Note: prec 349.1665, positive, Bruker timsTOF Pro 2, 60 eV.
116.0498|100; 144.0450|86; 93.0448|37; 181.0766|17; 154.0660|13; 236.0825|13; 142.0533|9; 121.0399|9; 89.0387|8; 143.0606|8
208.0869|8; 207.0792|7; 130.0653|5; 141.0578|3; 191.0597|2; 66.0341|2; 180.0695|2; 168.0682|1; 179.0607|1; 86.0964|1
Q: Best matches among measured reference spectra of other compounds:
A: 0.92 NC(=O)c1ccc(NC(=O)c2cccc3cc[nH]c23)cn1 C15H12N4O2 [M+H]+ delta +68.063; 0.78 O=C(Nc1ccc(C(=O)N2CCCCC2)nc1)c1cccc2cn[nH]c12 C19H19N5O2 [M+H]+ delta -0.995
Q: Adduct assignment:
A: [M+H]+
Q: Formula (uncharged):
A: C20H20N4O2
Q: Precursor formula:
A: C20H21N4O2+
Q: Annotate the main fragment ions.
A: 236.0825 C14H10N3O+; 208.0869 C13H10N3+; 144.0450 C9H6NO+; 143.0606 C9H7N2+; 142.0533 C9H6N2+; 121.0399 C6H5N2O+; 116.0498 C8H6N+; 93.0448 C5H5N2+
Q: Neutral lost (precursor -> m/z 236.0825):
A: C6H11NO
Q: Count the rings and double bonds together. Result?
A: 13
Q: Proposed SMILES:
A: c12cccc(C(=O)Nc3ccc(C(=O)N4CCCCC4)nc3)c1[nH]cc2
Q: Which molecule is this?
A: N-[6-(piperidine-1-carbonyl)pyridin-3-yl]-1H-indole-7-carboxamide
